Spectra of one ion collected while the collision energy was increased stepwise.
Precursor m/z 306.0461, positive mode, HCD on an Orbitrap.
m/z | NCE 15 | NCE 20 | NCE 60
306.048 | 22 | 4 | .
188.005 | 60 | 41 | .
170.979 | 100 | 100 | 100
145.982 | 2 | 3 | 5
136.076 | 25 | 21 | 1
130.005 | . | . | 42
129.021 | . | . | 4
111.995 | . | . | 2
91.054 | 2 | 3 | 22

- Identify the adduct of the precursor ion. [M+H]+
- Exercise: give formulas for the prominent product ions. 136.076 C8H10NO+; 91.054 C7H7+
- MolecularFormula: C14H12ClN3OS
- Proposed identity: N-(5-chloro-2-pyridinyl)-N'-(phenylacetyl)thiourea
- Annotated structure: O=C(Cc1ccccc1)NC(=S)Nc1ccc(Cl)cn1
